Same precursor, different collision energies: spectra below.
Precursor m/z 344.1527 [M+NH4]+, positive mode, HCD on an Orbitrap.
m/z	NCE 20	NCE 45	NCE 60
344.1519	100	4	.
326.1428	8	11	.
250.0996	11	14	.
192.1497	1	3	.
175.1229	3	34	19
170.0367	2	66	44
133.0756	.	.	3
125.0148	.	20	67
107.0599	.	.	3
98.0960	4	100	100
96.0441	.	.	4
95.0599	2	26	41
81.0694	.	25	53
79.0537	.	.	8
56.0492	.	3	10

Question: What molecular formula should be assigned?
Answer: C17H18N4OS
Question: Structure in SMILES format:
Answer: N#Cc1cccnc1N1CCC(CNC(=O)c2cccs2)CC1
